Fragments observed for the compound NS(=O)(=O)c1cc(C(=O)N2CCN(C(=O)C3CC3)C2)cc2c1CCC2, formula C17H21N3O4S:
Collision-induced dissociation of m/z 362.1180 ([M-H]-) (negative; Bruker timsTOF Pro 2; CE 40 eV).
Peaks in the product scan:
79.9810 : 116 <H2NO2S-> | 84.0452 : 86 <C4H6NO-> | 139.0876 : 64 <C7H11N2O-> | 175.0875 : 57 | 187.0884 : 55 | 196.0435 : 110 <C9H10NO2S-> | 201.1035 : 123 | 230.1300 : 92 | 234.0231 : 262 <C11H8NO3S-> | 239.0495 : 78 <C10H11N2O3S-> | 249.0352 : 55 <C11H9N2O3S-> | 250.0416 : 158 | 265.0659 : 999 <C12H13N2O3S-> | 277.0660 : 60 <C13H13N2O3S-> | 294.0919 : 123 <C13H16N3O3S-> | 362.1190 : 502 <C17H20N3O4S->
CCS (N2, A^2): 188.7
